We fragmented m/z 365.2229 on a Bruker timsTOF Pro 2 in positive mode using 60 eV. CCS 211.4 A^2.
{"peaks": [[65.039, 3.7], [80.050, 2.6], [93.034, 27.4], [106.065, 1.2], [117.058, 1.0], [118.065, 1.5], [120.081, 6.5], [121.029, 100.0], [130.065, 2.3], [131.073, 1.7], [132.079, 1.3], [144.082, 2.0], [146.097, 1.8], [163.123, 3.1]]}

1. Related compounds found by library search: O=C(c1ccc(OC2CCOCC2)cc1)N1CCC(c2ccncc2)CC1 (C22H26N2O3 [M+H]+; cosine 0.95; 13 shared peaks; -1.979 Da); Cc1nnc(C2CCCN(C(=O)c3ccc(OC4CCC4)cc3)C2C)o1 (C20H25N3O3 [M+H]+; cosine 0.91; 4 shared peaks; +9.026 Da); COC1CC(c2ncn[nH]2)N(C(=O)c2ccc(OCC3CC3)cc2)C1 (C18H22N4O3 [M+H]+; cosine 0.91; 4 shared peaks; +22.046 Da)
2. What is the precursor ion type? [M+H]+
3. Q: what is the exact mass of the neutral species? 364.2151
4. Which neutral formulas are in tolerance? C14H30FN6O2P (+1.2 ppm), C23H28N2O2 (+1.5 ppm), C20H32N2O2S (-7.8 ppm), C15H29FN4O5 (+9.4 ppm); 35 CHNOPSFCl formulas within 10 ppm
5. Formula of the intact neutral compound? C23H28N2O2
6. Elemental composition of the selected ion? C23H29N2O2+
7. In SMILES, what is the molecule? O=C(c1ccc(OC2CCCCC2)cc1)N1CCC(c2ccncc2)CC1
